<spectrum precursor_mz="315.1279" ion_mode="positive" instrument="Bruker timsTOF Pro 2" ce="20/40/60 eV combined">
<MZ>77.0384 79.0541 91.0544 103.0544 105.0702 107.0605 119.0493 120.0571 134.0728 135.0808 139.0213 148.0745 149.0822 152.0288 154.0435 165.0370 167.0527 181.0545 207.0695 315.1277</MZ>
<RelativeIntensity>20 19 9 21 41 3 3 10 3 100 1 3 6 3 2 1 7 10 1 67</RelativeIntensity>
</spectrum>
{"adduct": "[M+H]+", "fragments": "181.0545 C7H9N4S+; 167.0527 C9H11OS+; 135.0808 C9H11O+; 105.0702 C8H9+; 103.0544 C8H7+; 91.0544 C7H7+; 79.0541 C6H7+; 77.0384 C6H5+", "formula": "C16H18N4OS", "rdbe": "10", "smiles": "COc1ccc(CCSc2nc3nc(C)cc(C)n3n2)cc1"}
